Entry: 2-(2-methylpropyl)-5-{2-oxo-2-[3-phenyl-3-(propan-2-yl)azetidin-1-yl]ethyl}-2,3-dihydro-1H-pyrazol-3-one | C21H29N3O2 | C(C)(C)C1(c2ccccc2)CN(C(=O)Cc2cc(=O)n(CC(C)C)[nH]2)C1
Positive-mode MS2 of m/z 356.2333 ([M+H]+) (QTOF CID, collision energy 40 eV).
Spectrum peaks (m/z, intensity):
"#","质荷比","相对强度"
"1","91.0549","0.52"
"2","97.0401","0.76"
"3","111.0563","0.06"
"4","115.0553","0.03"
"5","117.0708","0.39"
"6","120.0815","0.14"
"7","125.0352","0.42"
"8","131.0863","0.02"
"9","134.0969","0.15"
"10","153.1032","1.00"
"11","154.0615","0.02"
"12","159.1178","0.11"
"13","176.1441","0.99"
"14","181.0982","0.22"
"15","300.1723","0.32"
"16","356.2357","0.16"
Ion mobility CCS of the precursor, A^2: 195.5
